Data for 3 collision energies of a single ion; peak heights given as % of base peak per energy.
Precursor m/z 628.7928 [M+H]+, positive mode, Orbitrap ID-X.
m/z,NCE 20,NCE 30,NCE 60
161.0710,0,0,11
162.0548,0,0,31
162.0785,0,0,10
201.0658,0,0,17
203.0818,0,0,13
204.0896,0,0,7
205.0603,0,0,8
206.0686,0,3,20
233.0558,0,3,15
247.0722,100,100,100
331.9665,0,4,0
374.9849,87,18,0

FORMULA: C12H11I3N2O4
NAME: Metrizoic acid
SMILES: CC(=O)Nc1c(I)c(C(=O)O)c(I)c(N(C)C(C)=O)c1I
